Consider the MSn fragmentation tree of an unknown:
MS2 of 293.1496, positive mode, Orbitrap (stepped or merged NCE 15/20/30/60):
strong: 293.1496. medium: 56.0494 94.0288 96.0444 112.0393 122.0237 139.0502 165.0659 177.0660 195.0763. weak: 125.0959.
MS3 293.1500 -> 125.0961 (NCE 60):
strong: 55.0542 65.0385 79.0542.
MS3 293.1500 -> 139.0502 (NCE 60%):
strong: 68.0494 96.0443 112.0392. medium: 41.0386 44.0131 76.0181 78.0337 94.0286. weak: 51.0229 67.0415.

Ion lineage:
C15H21N2O4+ -(C7H8N2O3)-> C8H13O+
C15H21N2O4+ -(C9H14O2)-> C6H7N2O2+
1. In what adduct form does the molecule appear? [M+H]+
2. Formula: C15H20N2O4
3. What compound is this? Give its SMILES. O=C(NC1CCOC2(CCOCC2)C1)c1cncc(O)c1
